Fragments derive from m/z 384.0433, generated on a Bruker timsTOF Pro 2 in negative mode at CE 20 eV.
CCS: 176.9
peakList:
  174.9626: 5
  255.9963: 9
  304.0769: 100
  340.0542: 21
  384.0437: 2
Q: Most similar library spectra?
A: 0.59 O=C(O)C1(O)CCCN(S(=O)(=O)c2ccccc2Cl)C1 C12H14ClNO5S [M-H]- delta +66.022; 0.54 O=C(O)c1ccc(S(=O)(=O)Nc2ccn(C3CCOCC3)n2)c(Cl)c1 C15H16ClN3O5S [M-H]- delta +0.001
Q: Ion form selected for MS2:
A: [M-H]-
Q: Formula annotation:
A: C15H16ClN3O5S
Q: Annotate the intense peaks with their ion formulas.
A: 340.0542 C14H15ClN3O3S-; 304.0769 C14H14N3O3S-; 255.9963 C9H7ClN3O2S-
Q: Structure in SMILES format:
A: c1(S(=O)(=O)Nc2ccn(C3CCOCC3)n2)ccc(C(=O)O)c(Cl)c1
Q: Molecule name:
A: 2-chloro-4-{[1-(oxan-4-yl)-1H-pyrazol-3-yl]sulfamoyl}benzoic acid
